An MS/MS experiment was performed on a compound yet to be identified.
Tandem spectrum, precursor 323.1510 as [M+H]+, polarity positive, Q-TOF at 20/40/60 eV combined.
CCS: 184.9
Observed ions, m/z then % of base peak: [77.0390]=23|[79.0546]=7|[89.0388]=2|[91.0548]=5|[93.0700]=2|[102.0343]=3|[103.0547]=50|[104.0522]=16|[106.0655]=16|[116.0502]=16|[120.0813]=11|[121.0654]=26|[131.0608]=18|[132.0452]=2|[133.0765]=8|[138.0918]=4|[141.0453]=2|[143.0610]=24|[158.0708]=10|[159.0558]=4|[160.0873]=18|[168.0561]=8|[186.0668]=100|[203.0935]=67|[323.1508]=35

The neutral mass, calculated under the [M+H]+ assumption, is 323.1510 - 1.0073 = 322.1437 Da.
10 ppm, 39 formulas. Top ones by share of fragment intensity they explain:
C15H19FN4O3 -1.2 ppm, 92%
C9H20FN8O2P +2.0 ppm, 80%
C18H18N4O2 +2.3 ppm, 94%
C11H15FN10O +7.1 ppm, 94%
C15H22N4O2S -8.1 ppm, 92%
Tie-break: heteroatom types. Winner C18H18N4O2 (+2.3 ppm, RDBE 12); runner-up C11H15FN10O needs more element kinds.
Proposed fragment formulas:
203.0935 C10H11N4O+, loss of C8H8O
186.0668 C10H8N3O+, loss of C8H11NO
160.0873 C9H10N3+, loss of C9H9NO2
143.0610 C9H7N2+, loss of C9H12N2O2
121.0654 C8H9O+, loss of C10H10N4O
103.0547 C8H7+, loss of C10H12N4O2
77.0390 C6H5+, loss of C12H14N4O2; phenyl
Fragment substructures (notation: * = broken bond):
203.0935 *NC(=O)Nc1cnn(-c2ccccc2)c1
186.0668 *C(=O)Nc1cnn(-c2ccccc2)c1
160.0873 *Nc1cnn(-c2ccccc2)c1
143.0610 *c1cnn(-c2ccccc2)c1
Everything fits 1-[(1S)-2-hydroxy-1-phenylethyl]-3-(1-phenyl-1H-pyrazol-4-yl)urea, C18H18N4O2, SMILES O=C(Nc1cnn(-c2ccccc2)c1)NC(CO)c1ccccc1.
